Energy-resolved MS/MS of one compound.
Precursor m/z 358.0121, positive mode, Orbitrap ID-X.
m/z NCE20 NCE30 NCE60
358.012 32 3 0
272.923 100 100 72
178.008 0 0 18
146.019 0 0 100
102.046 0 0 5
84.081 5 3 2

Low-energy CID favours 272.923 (C9H6IS+), whereas high-energy CID favours 146.019 (C9H6S+).
Precursor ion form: [M+H]+
Note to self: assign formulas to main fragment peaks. 272.923 C9H6IS+; 146.019 C9H6S+
What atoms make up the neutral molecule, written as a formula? C14H16INS
Report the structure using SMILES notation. c12cc(I)ccc1scc2CN1CCCCC1
